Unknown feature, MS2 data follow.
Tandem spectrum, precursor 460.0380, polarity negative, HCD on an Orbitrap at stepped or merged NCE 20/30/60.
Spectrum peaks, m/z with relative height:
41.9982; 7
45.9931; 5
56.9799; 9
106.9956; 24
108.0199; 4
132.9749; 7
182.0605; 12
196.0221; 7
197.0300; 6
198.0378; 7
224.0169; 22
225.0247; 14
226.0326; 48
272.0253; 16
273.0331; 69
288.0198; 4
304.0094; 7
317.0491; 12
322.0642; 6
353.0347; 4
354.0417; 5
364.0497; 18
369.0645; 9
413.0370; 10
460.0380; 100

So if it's [M-H]-, the molecule itself is 460.0380 + 1.0073 = 461.0453 Da.
Q: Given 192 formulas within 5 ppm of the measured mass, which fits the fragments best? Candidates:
C12H18Cl2FN7O5S +0.3 ppm, 87%
C13H16ClN9O4S2 -0.5 ppm, 92%
C14H19F3N3O5PS2 -0.7 ppm, 96%
C11H18ClFN7O6PS +0.7 ppm, 94%
C18H15N5O6S2 -2.4 ppm, 100%
Fragments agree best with C18H15N5O6S2, which has 14 rings plus double bonds and a -2.4 ppm error.
Main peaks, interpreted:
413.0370 C18H13N4O4S2-, loss of HNO2
132.9749 C7HOS-, loss of C11H13N5O5S
108.0199 C4H2N3O-, loss of C14H12N2O5S2
106.9956 C6H3S-, loss of C12H11N5O6S
45.9931 NO2-, loss of C18H14N4O4S2
41.9982 CNO-, loss of C17H14N4O5S2; cyanate
Answer: Necrosulfonamide; C18H15N5O6S2; COc1nccnc1NS(=O)(=O)c1ccc(NC(=O)C=Cc2ccc([N+](=O)[O-])s2)cc1
What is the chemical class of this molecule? Benzenoids > Benzene and substituted derivatives > Benzenesulfonamides
